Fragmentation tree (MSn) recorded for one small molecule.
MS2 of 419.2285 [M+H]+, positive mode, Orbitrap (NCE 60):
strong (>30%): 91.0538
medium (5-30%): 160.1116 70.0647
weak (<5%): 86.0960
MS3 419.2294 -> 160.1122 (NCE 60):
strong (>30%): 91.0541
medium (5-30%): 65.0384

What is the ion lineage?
C21H31N4O5+ -(C10H17N3O5)-> C11H14N+
1. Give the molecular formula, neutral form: C21H30N4O5
2. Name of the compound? Z-Pro-leu-gly-NH2
3. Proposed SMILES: CC(C)CC(NC(=O)C1CCCN1C(=O)OCc1ccccc1)C(=O)NCC(N)=O
